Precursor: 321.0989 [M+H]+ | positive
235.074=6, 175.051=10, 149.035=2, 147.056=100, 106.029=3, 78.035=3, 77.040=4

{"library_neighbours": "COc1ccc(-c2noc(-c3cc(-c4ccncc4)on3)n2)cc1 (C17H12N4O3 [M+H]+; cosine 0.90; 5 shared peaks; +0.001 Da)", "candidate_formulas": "C13H21Cl2F3O (-1.7 ppm), C17H12N4O3 (+2.1 ppm), C11H13N8O2P (+5.4 ppm), C10H23ClFN2O2PS (+8.1 ppm), C12H10F2N8O (-9.2 ppm); 72 CHNOPSFCl formulas within 10 ppm", "formula": "C17H12N4O3", "fragments": "175.051 C9H7N2O2+; 147.056 C8H7N2O+; 77.040 C6H5+", "diagnostic_ions": "77.040 = phenyl", "smiles": "n1oc(-c2cc(-c3cccnc3)on2)nc1-c1ccc(OC)cc1", "instrument": "Bruker timsTOF Pro 2", "collision_energy": "40 eV", "ccs": "191.0"}
